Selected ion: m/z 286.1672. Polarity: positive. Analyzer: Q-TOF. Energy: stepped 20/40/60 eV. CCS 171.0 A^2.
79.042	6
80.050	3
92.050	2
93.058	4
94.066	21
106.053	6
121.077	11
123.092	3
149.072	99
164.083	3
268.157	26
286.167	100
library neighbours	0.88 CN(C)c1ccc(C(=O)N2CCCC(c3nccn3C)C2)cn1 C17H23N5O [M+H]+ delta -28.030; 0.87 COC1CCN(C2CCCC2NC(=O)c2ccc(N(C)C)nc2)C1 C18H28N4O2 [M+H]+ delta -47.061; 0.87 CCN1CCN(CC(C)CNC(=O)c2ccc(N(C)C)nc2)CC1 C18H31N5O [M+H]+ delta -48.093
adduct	[M+H]+
formula	C15H19N5O
fragments	268.157 C15H18N5+; 164.083 C8H10N3O+; 149.072 C8H9N2O+; 123.092 C7H11N2+; 121.077 C7H9N2+; 106.053 C6H6N2+; 79.042 C5H5N+
smiles	CN(C)c1ccnc(NC(=O)c2ccc(N(C)C)nc2)c1
name	6-(dimethylamino)-N-[4-(dimethylamino)pyridin-2-yl]pyridine-3-carboxamide
